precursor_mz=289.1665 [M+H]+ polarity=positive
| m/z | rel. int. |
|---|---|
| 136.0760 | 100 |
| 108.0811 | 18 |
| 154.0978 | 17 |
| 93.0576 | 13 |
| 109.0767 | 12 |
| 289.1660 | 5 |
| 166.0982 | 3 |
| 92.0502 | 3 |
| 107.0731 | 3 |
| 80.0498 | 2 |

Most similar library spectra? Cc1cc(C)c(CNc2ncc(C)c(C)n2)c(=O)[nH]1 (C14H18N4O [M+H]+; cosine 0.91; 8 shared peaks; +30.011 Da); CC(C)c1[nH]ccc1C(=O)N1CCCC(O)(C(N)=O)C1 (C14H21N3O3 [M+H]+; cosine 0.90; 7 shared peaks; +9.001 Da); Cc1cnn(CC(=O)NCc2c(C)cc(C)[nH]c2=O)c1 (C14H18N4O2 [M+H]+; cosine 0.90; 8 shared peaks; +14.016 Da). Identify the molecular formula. C15H20N4O2. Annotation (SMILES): Cc1cc(C)n(CC(=O)NCc2c(C)cc(C)[nH]c2=O)n1. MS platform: Bruker timsTOF Pro 2. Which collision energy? 20/40/60 eV combined. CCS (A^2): 167.0.
